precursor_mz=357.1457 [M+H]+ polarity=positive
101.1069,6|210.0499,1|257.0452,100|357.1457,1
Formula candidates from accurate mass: C20H24N2S2 (+0.9 ppm), C14H26FO7P (-4.5 ppm), C10H22F5N4O2P (-4.6 ppm); 37 CHNOPSFCl formulas within 5 ppm. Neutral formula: C20H24N2S2. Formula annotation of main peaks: 257.0452 C15H13S2+; 101.1069 C5H13N2+. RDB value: 10. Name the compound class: Benzothiepins / Dibenzothiepins. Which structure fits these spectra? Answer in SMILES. c12cc(SC)ccc1Sc1ccccc1CC2N1CCN(C)CC1. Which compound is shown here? methiothepin. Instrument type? Orbitrap ID-X. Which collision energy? 20% (normalized).
